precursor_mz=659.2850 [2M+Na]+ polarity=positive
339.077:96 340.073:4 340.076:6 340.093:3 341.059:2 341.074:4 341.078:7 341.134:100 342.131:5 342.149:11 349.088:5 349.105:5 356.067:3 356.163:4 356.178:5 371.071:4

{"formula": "C19H18N4O", "instrument": "Bruker timsTOF Pro 2", "collision_energy": "20 eV", "ccs": "238.0"}
